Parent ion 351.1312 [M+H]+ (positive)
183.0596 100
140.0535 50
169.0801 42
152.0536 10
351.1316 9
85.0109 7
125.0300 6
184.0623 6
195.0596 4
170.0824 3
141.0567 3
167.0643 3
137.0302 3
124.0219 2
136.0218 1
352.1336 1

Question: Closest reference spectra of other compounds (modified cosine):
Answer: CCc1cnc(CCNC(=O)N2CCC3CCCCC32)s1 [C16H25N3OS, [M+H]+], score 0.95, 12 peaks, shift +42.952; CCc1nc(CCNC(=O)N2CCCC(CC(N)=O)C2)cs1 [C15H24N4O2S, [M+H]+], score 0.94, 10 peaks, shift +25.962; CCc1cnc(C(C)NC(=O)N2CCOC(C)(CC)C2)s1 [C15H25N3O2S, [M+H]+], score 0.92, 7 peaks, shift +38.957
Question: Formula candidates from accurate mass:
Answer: C16H22N4OS2 (+1.2 ppm), C12H22ClF3N2O4 (+5.4 ppm), C12H19F5N2O4 (-7.4 ppm); 85 CHNOPSFCl formulas within 10 ppm
Question: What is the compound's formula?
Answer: C16H22N4OS2
Question: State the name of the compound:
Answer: N-[2-(2-ethyl-1,3-thiazol-4-yl)ethyl]-4-(1,3-thiazol-2-yl)piperidine-1-carboxamide
Question: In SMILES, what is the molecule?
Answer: CCc1nc(CCNC(=O)N2CCC(c3nccs3)CC2)cs1
Question: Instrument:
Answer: Bruker timsTOF Pro 2
Question: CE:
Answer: stepped 20/40/60 eV
Question: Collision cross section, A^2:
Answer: 185.5
